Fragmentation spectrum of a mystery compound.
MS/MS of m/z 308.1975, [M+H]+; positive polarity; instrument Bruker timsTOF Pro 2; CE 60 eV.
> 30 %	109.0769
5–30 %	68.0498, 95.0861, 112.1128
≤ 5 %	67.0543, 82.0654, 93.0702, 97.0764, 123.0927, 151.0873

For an [M+H]+ ion, the uncharged species has mass 308.1975 - 1.0073 = 307.1902 Da.
Accurate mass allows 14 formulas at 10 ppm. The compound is C16H25N3O3 (+2.1 ppm, 6 rings plus double bonds).
Peak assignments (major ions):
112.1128 C7H14N+, loss of C9H12N2O3
109.0769 C6H9N2+, loss of C10H17NO3
95.0861 C7H11+, loss of C9H15N3O3
68.0498 C4H6N+, loss of C12H20N2O3
67.0543 C5H7+, loss of C11H19N3O3
Matched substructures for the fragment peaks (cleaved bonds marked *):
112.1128 *NC1(*)CCC(C)CC1
109.0769 *Cc1cn(C)nc1C
95.0861 *C1(*)CCC(C)CC1
So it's Cc1nn(C)cc1CCC(=O)NC1(C(=O)O)CCC(C)CC1, which fits C16H25N3O3.
